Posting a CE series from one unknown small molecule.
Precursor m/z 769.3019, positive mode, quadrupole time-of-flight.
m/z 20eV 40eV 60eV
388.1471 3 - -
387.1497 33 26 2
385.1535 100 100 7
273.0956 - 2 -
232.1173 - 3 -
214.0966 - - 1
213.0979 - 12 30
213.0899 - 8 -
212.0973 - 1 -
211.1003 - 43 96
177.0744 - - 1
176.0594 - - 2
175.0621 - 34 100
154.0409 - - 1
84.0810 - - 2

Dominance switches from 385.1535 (C19H22ClN6O+) to 175.0621 (C8H7N4O+) across the collision energy range.
{"adduct": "[2M+H]+", "fragments": "385.1535 C19H22ClN6O+; 211.1003 C11H16ClN2+; 175.0621 C8H7N4O+", "formula": "C19H21ClN6O", "name": "4-[4-(2-chlorophenyl)-1,4-diazepane-1-carbonyl]-1'-methyl-1H,1'H-3,4'-bipyrazole", "smiles": "Cn1cc(-c2n[nH]cc2C(=O)N2CCCN(c3ccccc3Cl)CC2)cn1"}
